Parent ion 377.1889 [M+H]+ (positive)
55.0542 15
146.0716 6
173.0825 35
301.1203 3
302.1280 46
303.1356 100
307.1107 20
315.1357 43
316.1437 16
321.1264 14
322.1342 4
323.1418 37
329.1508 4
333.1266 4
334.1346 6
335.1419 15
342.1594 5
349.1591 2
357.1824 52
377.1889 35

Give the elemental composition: C21H21FN6. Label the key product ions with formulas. 357.1824 C21H21N6+; 323.1418 C17H16FN6+; 315.1357 C18H15N6+; 303.1356 C17H15N6+; 302.1280 C17H14N6+. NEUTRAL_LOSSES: FH (hydrogen fluoride) to 357.1824. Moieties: aniline nitrogen, benzene ring, pyridine, imidazole, aryl fluoride. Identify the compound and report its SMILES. C1CC1Cn1cnc2c(C)c(F)c(Nc3ccc(-c4cn(C)cn4)cn3)cc21. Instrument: Orbitrap ID-X. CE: 45% (normalized).
